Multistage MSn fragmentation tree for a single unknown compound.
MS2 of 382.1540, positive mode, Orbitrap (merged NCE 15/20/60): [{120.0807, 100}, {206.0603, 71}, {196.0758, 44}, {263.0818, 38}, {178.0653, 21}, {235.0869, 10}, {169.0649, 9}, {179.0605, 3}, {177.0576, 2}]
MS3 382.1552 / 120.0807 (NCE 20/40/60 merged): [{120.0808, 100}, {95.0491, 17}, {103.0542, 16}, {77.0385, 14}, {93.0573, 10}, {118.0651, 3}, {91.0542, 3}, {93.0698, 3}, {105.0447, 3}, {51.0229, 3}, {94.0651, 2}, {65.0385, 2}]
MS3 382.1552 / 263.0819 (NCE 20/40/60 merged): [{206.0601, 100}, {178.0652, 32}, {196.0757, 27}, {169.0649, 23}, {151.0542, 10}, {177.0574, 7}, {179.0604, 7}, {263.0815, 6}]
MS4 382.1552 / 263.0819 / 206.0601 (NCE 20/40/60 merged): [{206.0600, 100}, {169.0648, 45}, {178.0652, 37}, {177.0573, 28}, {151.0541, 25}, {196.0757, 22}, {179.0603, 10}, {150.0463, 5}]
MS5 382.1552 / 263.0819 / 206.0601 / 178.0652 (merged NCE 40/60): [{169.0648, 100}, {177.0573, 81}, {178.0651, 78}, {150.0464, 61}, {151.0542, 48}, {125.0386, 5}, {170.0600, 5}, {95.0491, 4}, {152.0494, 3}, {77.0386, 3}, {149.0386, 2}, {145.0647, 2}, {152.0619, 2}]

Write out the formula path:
C24H20N3O2+, minus C16H10N2O2 gives C8H10N+
C24H20N3O2+, minus C8H9N gives C16H11N2O2+, minus C2H3NO gives C14H8NO+, minus CO gives C13H8N+
Adduct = [M+H]+
Formula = C24H19N3O2
Name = 2'-cyano-N-[2-(2,3-dihydro-1H-indol-1-yl)-2-oxoethyl]-[1,1'-biphenyl]-2-carboxamide
Smiles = N#Cc1ccccc1-c1ccccc1C(=O)NCC(=O)N1CCc2ccccc21
